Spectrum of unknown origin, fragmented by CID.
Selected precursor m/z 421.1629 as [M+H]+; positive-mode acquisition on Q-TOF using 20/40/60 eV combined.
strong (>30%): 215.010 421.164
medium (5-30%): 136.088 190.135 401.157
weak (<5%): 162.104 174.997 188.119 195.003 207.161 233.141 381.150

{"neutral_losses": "FH (hydrogen fluoride) to 401.157", "formula": "C19H22F2N6OS", "smiles": "c1nc(CC)cc(N2CCC(NC(=O)c3cc4c(C(F)F)nn(C)c4s3)CC2)n1", "name": "3-(difluoromethyl)-N-[1-(6-ethylpyrimidin-4-yl)piperidin-4-yl]-1-methyl-1H-thieno[2,3-c]pyrazole-5-carboxamide"}
